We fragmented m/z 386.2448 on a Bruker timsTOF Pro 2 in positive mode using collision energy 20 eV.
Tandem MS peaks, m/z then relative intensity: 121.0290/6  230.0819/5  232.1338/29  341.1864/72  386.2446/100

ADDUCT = [M+H]+
NEUTRAL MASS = 385.2365
CANDIDATE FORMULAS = C19H32FN3O4 (-0.4 ppm), C22H31N3O3 (+2.5 ppm), C16H32N7O2P (+5.2 ppm); 44 CHNOPSFCl formulas within 10 ppm
FORMULA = C22H31N3O3
PRECURSOR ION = C22H32N3O3+
FRAGMENTS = 341.1864 C20H25N2O3+, 232.1338 C14H18NO2+, 230.0819 C13H12NO3+, 121.0290 C7H5O2+
NEUTRAL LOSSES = C2H7N (dimethylamine or ethylamine) to 341.1864
SMILES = Cc1noc(C)c1COc1ccc(C(=O)NCC2(N(C)C)CCCCC2)cc1
